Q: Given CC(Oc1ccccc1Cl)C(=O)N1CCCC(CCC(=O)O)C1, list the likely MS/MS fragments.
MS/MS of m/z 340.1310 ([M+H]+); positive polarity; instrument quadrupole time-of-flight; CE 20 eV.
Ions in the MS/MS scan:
140.1075:100[C8H14NO+] 340.1315:55[C17H23ClNO4+] 213.1362:15[C11H19NO3+] 156.1025:14[C8H14NO2+] 184.1339:8[C10H18NO2+] 155.0265:8[C8H8ClO+] 212.1280:6[C11H18NO3+] 158.1174:6[C8H16NO2+] 194.1180:4[C11H16NO2+] 153.0547:3[C8H9O3+]
CCS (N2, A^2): 176.4
